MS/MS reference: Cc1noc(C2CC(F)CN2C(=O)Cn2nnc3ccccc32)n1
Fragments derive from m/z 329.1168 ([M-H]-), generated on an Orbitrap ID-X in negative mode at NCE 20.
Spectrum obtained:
41.998 <999>
66.034 <132>
118.040 <346>
150.066 <126>
158.035 <792>
197.071 <98>
225.077 <460>
240.087 <113>
245.083 <112>
272.094 <174>
273.079 <101>
329.116 <283>
